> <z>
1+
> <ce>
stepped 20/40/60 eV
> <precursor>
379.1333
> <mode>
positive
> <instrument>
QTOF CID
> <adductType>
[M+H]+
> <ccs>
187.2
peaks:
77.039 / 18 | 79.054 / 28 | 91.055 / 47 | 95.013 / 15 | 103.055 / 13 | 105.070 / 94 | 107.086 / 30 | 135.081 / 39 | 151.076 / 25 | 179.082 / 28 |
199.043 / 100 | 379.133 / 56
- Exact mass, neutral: 378.1249
- PRECURSOR_FORMULA: C18H23N2O5S+
- Note: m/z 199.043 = C9H11O3S+
- Determine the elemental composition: C18H22N2O5S
- What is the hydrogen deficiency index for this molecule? 9
- In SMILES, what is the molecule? COc1ccc(S(=O)(=O)N2CCN(C(=O)c3ccco3)CC2)c(C)c1C
